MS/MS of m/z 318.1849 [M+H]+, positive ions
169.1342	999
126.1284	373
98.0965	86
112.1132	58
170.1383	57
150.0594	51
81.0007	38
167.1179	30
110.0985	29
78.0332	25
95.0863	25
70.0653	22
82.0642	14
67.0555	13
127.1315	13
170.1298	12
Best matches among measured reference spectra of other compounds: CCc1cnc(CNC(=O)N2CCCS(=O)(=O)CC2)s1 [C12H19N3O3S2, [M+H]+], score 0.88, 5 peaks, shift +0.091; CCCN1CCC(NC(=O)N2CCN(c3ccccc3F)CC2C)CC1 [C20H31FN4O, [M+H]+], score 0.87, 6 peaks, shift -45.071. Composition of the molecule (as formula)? C14H27N3O3S. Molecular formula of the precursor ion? C14H28N3O3S+. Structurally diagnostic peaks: 70.0653 = pyrrolinium (proline/pyrrolidine immonium). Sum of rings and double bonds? 3. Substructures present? sulfone; tertiary amine; urea; piperidine; pyrrolidine. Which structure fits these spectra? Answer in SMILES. CN1CCC(CCNC(=O)N2CCC(S(C)(=O)=O)C2)CC1. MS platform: Bruker timsTOF Pro 2. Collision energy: 60 eV. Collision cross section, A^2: 164.7.
